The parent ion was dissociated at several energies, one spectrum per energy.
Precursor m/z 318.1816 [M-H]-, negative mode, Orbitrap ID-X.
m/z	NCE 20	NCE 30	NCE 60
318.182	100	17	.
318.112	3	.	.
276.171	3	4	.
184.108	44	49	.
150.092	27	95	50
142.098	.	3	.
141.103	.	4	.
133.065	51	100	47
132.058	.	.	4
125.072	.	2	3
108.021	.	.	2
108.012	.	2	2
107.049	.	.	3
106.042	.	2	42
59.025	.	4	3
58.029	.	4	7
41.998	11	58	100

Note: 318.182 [C17H24N3O3-] is the top peak at low CE, replaced by 41.998 [CNO-] once the energy is high.
Proposed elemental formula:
C17H25N3O3
Elucidated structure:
c1cc(CC(C)NC(=O)NC2CCN(C(C)=O)CC2)ccc1O
